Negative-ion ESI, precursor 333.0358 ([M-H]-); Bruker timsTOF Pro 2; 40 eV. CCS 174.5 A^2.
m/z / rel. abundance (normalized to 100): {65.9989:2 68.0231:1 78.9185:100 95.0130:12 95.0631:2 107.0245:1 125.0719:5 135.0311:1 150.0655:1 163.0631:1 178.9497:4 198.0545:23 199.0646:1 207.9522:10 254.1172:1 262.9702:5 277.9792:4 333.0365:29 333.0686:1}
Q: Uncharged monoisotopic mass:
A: 334.0429
Q: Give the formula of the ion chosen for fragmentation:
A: C14H14BrN4O-
Q: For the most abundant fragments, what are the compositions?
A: 262.9702 C10H6BrN3O-; 198.0545 C10H6N4O-; 178.9497 C8H4Br-; 95.0130 C3HN3O-; 78.9185 Br-
Q: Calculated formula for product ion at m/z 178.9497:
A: C8H4Br-
Q: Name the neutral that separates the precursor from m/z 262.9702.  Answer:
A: C4H8N
Q: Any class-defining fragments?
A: 78.9185 = bromide
Q: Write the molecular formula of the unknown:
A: C14H15BrN4O
Q: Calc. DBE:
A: 9
Q: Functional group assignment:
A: amide; benzene ring; aryl bromide
Q: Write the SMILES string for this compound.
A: O=C(c1c[nH]nn1)N(Cc1cccc(Br)c1)CC1CC1
